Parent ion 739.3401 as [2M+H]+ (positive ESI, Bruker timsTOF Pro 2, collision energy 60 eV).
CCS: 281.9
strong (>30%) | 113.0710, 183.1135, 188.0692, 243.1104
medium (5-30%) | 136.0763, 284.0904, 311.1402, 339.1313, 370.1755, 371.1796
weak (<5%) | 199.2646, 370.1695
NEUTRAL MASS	369.1664
FORMULA	C18H22F3N3O2
FRAGMENTS	339.1313 C17H18F3N2O2+; 243.1104 C12H14F3N2+; 113.0710 C5H9N2O+
SMILES	CN1C(=O)CCC(C(=O)N2CCC(N)C2)C1c1ccc(C(F)(F)F)cc1
